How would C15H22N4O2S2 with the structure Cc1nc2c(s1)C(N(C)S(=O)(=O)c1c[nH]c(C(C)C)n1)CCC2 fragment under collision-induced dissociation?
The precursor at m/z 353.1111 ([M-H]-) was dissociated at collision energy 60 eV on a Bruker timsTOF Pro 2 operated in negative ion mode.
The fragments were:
intense, above 30% of base peak:
108.070	109.041	109.078	124.065
moderate, 5-30%:
65.016	93.047	94.054
